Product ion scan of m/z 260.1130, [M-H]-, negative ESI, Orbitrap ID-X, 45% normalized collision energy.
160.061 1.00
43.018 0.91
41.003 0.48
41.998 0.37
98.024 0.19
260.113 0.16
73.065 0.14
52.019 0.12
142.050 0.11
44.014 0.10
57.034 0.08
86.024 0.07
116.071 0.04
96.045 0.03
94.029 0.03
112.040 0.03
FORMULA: C11H19NO6
FRAGMENTS: 160.061 C6H10NO4-; 98.024 C4H4NO2-; 43.018 C2H3O-; 41.998 CNO-; 41.003 C2HO-
DIAGNOSTIC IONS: 41.998 = cyanate
SMILES: CC(C)(C)OC(=O)N1CC(CO)OC(C(=O)O)C1
